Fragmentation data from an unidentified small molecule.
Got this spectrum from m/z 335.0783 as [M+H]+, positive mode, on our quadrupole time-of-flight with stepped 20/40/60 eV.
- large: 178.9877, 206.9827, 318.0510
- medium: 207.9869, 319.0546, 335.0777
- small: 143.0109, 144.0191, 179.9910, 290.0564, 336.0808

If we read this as [M+H]+, the neutral should be 335.0783 - 1.0073 = 334.0710 Da.
Candidates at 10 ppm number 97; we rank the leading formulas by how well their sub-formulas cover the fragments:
C14H14ClF3N2O2 +4.3 ppm, 96%
C8H20FN4O3PS2 +3.5 ppm, 95%
C15H15N2O5P -2.5 ppm, 92%
Looks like C14H14ClF3N2O2 is the answer: fragments fit, +4.3 ppm, RDBE 7.
Diagnostic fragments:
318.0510 C14H12ClF3NO2+, loss of ammonia (H3N)
290.0564 C13H12ClF3NO+, loss of formamide (or NH3 + CO) (CH3NO)
206.9827 C8H3ClF3O+, loss of C6H12N2O
178.9877 C7H3ClF3+, loss of C7H12N2O2
Fragment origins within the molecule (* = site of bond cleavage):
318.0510 *C(=O)C1CN(C(=O)c2cc(Cl)cc(C(F)(F)F)c2)CC1C
290.0564 *C1CN(C(=O)c2cc(Cl)cc(C(F)(F)F)c2)CC1C
206.9827 *C(=O)c1cc(Cl)cc(C(F)(F)F)c1
178.9877 *c1cc(Cl)cc(C(F)(F)F)c1
Pretty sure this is CC1CN(C(=O)c2cc(Cl)cc(C(F)(F)F)c2)CC1C(N)=O - formula checks out as C14H14ClF3N2O2.
This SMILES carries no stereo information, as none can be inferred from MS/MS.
